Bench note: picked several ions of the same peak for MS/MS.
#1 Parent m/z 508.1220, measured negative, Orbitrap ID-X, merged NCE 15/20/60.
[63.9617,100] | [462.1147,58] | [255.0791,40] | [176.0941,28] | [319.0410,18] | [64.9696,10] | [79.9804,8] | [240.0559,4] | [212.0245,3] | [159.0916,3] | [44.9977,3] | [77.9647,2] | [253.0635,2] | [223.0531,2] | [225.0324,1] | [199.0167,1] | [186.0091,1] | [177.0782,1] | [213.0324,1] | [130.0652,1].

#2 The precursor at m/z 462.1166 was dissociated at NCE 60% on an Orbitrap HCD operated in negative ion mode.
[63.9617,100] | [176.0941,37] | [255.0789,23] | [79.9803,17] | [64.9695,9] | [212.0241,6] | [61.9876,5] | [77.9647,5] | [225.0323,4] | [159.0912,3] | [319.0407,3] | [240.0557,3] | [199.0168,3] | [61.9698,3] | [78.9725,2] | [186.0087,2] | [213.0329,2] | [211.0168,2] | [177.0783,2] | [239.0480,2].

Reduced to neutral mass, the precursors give 463.1238 from 508.1220 as [M+HCOO]-; 463.1239 from 462.1166 as [M-H]-.
Which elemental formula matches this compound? C21H25N3O5S2. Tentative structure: C1CCS(=O)(=O)N(c2ccc(OC)c(S(=O)(=O)NCCc3c[nH]c4ccccc34)c2)C1.
